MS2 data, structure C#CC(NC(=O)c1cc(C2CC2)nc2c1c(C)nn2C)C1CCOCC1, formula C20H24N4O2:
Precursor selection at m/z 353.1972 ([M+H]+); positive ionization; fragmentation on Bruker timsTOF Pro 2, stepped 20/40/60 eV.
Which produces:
mz,intensity
116.0514,2
144.0814,3
171.0810,4
172.0878,7
186.1034,18
187.1108,18
212.1185,3
213.1162,5
214.1020,15
231.1252,8
268.1330,3
353.1993,100
Ion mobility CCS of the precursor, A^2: 194.7
